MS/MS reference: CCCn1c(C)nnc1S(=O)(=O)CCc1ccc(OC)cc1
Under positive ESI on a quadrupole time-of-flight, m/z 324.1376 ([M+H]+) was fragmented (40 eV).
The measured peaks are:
high, over 30%: 105.071 [C8H9+] / 135.081 [C9H11O+] | mid, 5 to 30%: 77.039 [C6H5+] / 79.055 [C6H7+] / 103.055 [C8H7+] / 120.058 / 121.065 [C8H9O+] | low, up to 5%: 91.055 [C7H7+] / 97.064 / 110.072 [C5H8N3+] / 218.130
Ion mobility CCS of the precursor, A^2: 166.8
